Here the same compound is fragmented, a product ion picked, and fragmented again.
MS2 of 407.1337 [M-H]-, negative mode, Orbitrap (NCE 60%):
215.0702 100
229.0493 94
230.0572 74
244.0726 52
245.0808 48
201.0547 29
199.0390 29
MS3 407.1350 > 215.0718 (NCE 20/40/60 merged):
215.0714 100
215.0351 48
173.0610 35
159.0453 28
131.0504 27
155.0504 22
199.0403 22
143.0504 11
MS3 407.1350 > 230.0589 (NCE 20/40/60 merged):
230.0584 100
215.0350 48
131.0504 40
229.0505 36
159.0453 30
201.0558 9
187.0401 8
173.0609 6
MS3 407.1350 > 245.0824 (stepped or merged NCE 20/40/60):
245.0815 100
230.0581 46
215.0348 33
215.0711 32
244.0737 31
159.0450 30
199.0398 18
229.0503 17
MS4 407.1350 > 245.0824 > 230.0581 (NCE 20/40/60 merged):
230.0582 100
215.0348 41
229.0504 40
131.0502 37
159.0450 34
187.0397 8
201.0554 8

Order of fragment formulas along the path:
C20H23O9- -(C7H12O6)-> C13H11O3-
C20H23O9- -(C7H13O5)-> C13H10O4-
C20H23O9- -(C6H10O5)-> C14H13O4- -(CH3)-> C13H10O4-
{"formula": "C20H24O9", "class": "Organooxygen compounds", "np_class": "Polyketides; Naphthalenes", "smiles": "COc1cc(OC2OC(CO)C(O)C(O)C2O)cc2cc(C)c(C(C)=O)c(O)c12", "name": "Tinnevellin glucoside"}
